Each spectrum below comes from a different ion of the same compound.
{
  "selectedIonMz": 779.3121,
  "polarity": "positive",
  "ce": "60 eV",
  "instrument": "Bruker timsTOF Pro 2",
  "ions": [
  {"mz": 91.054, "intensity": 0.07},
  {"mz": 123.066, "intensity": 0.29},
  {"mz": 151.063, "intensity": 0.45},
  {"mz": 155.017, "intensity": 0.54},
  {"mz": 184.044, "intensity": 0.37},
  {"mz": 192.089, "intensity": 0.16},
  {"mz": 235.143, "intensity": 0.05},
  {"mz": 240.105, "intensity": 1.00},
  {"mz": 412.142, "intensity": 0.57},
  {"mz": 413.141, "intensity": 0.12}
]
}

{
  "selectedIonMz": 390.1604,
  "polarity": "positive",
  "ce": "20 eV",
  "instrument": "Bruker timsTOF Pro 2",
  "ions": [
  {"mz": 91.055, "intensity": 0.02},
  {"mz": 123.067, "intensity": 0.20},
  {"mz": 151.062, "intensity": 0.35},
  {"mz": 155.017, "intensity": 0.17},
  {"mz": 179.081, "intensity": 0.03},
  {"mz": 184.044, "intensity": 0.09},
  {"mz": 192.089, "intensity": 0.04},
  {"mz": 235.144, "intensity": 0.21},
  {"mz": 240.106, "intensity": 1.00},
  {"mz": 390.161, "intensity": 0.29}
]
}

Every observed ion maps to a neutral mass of 389.1524 from 779.3121 as [2M+H]+, 389.1531 from 390.1604 as [M+H]+.
Q: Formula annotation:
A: C18H23N5O3S
Q: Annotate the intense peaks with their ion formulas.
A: from the [M+H]+ precursor, 240.106 C12H18NO2S+, 184.044 C8H10NO2S+, 155.017 C7H7O2S+, 151.062 C6H7N4O+, 123.067 C5H7N4+
Q: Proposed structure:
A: Cc1ccc(S(=O)(=O)NC(CC(C)C)c2nc(-c3ccn(C)n3)no2)cc1
